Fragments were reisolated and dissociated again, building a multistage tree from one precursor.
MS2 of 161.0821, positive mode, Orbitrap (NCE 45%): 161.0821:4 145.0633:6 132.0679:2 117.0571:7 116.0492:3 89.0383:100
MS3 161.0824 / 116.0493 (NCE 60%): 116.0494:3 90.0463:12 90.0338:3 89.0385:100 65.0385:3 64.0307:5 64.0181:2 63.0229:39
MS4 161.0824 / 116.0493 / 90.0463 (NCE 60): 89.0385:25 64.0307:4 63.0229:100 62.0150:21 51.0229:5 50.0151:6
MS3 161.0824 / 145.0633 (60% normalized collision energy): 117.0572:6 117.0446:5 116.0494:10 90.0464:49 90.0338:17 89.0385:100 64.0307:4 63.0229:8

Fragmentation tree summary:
C8H9N4+, minus H3N3 gives C8H6N+, minus CN gives C7H6+
C8H9N4+, minus H2N gives C8H7N3+
ADDUCT	[M+H]+
FORMULA	C8H8N4
SMILES	NNc1nncc2ccccc12
NAME	hydralazine
